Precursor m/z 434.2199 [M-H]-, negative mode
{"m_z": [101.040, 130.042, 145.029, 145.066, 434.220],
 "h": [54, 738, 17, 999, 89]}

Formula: C24H29N5O3
Smiles: CCc1ccc2occ(C(=O)NC3CCCN(c4cc(N5CCOCC5)ncn4)C3)c2c1
Instrument: Orbitrap ID-X, MSn scans merged into one pseudo-MS2
Collision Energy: stepped or merged NCE 20/40/45/60
